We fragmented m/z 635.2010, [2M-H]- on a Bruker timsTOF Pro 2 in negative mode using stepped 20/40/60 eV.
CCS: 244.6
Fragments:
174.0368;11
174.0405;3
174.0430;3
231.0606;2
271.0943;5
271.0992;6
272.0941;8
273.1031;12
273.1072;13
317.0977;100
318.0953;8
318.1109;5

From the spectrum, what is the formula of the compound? C16H18N2O3S. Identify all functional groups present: carboxylic acid; amide; benzene ring; thiazole. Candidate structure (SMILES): CCCN(CC(=O)O)C(=O)c1cccc(-c2nc(C)cs2)c1.
